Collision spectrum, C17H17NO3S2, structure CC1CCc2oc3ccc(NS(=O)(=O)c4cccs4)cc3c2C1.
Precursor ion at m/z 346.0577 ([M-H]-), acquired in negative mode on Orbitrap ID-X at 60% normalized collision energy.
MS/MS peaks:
M (5-30%) | 81.9874
S (>30%) | 82.9953 96.9983 304.0087
